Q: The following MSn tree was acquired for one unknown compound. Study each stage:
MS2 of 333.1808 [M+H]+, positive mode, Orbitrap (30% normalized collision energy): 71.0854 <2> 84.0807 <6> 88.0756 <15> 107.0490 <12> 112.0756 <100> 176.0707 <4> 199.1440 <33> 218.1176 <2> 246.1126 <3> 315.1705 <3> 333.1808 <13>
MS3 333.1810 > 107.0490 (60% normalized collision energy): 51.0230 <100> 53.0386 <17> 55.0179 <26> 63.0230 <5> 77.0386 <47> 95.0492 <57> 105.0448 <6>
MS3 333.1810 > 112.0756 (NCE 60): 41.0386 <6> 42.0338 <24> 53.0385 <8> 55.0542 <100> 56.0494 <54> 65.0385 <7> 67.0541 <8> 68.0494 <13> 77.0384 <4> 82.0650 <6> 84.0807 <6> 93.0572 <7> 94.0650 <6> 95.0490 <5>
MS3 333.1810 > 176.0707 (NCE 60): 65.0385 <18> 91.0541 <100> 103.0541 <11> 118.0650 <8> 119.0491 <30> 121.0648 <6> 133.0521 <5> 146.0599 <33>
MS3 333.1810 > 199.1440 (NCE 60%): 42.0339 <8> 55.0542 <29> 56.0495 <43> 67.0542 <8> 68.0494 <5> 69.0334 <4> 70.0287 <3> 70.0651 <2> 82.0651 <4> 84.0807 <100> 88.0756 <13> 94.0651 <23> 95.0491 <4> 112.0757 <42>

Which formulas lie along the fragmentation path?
C18H25N2O4+ -(C11H18N2O3)-> C7H7O+
C18H25N2O4+ -(C12H15NO3)-> C6H10NO+
C18H25N2O4+ -(C8H15NO2)-> C10H10NO2+
C18H25N2O4+ -(C8H6O2)-> C10H19N2O2+
- Which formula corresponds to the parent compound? C18H24N2O4
- Annotated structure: C(C(=O)N1CCC(C(=O)N2CCOCC2)CC1)c1cccc(O)c1
- So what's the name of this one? 2-(3-hydroxyphenyl)-1-[4-(morpholine-4-carbonyl)piperidin-1-yl]ethan-1-one
